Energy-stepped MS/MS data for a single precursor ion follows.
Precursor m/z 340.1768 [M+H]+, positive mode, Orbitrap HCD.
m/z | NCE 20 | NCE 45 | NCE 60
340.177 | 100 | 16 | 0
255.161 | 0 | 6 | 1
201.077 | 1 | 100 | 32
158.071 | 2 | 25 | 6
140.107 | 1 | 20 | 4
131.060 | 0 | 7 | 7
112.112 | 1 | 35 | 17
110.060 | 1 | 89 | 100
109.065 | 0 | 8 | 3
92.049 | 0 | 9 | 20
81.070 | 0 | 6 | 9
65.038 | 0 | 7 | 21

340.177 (C18H22N5O2+) dominates at low energy and 110.060 (C6H8NO+) at high energy.
Propose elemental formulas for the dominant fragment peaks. 201.077 C10H9N4O+, 158.071 C9H8N3+, 140.107 C8H14NO+, 112.112 C7H14N+, 110.060 C6H8NO+, 92.049 C6H6N+, 65.038 C5H5+. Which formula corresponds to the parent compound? C18H21N5O2. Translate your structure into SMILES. CN1C(=O)N(c2ccnn2Cc2ccccn2)C(=O)C12CCCCC2.
